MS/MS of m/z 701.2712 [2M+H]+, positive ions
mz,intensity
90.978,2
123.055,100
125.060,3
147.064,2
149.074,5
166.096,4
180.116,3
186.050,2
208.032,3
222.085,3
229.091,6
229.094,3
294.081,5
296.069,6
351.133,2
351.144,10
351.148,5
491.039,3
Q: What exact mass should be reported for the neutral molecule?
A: 350.1310
Q: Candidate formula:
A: C17H20ClFN4O
Q: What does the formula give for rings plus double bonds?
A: 9
Q: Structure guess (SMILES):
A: Cc1[nH]nc(C(=O)N2CCN(c3ccc(Cl)c(F)c3)CC2C)c1C
Q: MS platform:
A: Bruker timsTOF Pro 2
Q: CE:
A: 60 eV
Q: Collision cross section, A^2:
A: 245.9
